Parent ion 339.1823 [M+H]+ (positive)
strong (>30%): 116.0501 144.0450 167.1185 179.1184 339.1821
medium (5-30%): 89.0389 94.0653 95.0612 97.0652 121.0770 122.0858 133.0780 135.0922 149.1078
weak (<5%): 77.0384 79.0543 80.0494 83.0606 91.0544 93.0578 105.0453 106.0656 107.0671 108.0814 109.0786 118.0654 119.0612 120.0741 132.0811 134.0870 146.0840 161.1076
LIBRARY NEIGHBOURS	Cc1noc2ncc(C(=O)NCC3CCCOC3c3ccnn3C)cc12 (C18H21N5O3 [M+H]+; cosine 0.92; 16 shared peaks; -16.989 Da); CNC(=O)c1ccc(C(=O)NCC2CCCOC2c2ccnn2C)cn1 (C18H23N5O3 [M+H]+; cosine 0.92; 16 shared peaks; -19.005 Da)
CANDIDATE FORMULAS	C19H22N4O2 (+2.2 ppm), C9H20F2N10O2 (+3.4 ppm), C14H28FN2O4P (-6.1 ppm), C13H27ClN4O4 (+8.7 ppm); 38 CHNOPSFCl formulas within 10 ppm
FORMULA	C19H22N4O2
PRECURSOR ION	C19H23N4O2+
SMILES	C(#N)c1ccc(C(=O)NCC2CCCOC2c2ccnn2C)c(C)c1
INSTRUMENT	Bruker timsTOF Pro 2
COLLISION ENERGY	20/40/60 eV combined
CCS	188.7
